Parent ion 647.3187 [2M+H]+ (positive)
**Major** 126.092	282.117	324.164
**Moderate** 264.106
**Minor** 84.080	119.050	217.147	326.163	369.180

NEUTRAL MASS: 323.1555
FORMULA: C17H25NO3S
SMILES: CC(C)S(=O)(=O)c1ccc(CC(=O)N2CCC(C)(C)C2)cc1
INSTRUMENT: Bruker timsTOF Pro 2
COLLISION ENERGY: 60 eV
CCS: 248.6
